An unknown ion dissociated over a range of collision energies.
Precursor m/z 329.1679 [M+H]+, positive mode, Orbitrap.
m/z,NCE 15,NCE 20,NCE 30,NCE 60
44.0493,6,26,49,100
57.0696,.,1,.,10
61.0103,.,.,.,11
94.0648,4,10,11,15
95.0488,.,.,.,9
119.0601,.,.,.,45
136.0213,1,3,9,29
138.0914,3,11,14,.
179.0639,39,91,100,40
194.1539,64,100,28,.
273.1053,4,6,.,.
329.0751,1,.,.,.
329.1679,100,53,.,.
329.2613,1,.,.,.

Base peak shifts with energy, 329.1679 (C19H25N2OS+) first, then 44.0493 (C2H6N+) at the top of the ramp.
FRAGMENTS	194.1539 C12H20NO+; 179.0639 C9H11N2S+; 138.0914 C8H12NO+; 136.0213 C7H6NS+; 94.0648 C6H8N+; 57.0696 C4H9+; 44.0493 C2H6N+
FORMULA	C19H24N2OS
SMILES	C(CNC(=S)Nc1ccccc1)Oc1ccc(C(C)(C)C)cc1
NAME	1-[2-(4-tert-butylphenoxy)ethyl]-3-phenylthiourea
